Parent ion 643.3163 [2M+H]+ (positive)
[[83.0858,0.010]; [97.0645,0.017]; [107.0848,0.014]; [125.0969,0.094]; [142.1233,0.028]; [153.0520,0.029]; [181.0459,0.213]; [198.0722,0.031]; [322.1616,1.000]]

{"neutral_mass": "321.1540", "formula": "C18H21F2NO2", "precursor_ion": "C36H43F4N2O4+", "groups": "amide, benzene ring, aryl fluoride", "smiles": "CC1(C)C(NC(=O)C2CC2c2cccc(F)c2F)C2CCOC21", "instrument": "Bruker timsTOF Pro 2", "collision_energy": "stepped 20/40/60 eV", "ccs": "251.8"}
